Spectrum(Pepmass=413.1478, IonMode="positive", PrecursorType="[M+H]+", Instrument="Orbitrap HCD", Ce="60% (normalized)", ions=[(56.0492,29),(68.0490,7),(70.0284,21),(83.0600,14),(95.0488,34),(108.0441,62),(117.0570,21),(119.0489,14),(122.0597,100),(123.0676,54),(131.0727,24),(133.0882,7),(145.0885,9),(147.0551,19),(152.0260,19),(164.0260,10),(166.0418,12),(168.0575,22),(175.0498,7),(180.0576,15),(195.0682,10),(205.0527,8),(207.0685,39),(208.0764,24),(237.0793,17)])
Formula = C20H21ClN6O2
Rdbe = 13
Groups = amide, methoxy, aniline nitrogen, benzene ring, piperazine, aryl chloride
Smiles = COc1ccc(-n2nnc(C(=O)N3CCN(c4cc(Cl)ccc4C)CC3)n2)cc1
